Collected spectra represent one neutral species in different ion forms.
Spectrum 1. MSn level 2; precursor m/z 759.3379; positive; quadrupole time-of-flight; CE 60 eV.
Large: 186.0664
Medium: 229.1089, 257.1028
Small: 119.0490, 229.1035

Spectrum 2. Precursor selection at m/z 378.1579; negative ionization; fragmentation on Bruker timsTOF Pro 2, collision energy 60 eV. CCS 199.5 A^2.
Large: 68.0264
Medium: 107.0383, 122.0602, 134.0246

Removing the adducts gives 379.1653 from 759.3379 as [2M+H]+; 379.1652 from 378.1579 as [M-H]-.
What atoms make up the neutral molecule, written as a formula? C20H21N5O3. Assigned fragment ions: from the [M-H]- precursor, 134.0246 C7H4NO2-, 122.0602 C7H8NO-, 68.0264 C2H2N3-. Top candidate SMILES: COc1cccc(NC(=O)CN(C)C(=O)c2ccc(Cn3cncn3)cc2)c1.
